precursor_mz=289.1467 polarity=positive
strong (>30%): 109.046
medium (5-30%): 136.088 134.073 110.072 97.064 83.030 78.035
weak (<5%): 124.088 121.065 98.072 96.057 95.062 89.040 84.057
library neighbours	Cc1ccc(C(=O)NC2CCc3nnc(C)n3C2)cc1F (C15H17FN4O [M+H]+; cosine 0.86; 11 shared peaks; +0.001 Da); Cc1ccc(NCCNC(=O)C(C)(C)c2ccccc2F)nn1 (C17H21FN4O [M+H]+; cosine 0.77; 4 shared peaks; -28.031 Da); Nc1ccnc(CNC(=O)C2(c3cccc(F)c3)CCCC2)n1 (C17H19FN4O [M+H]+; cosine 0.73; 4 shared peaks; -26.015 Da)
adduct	[M+H]+
candidate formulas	C17H21ClN2 (+0.3 ppm), C15H17FN4O (+2.7 ppm), C14H22ClFN2O (-3.6 ppm), C7H21FN6O3S (+5.0 ppm), C18H16N4 (+6.7 ppm); 22 CHNOPSFCl formulas within 10 ppm
formula	C15H17FN4O
fragments	121.065 C8H9O+, 109.046 C7H6F+, 97.064 C6H9O+, 84.057 C3H6N3+
smiles	Cc1nc2n(n1)CC(NC(=O)Cc1ccc(F)cc1)CC2
instrument	Bruker timsTOF Pro 2
collision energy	60 eV
ccs	168.3
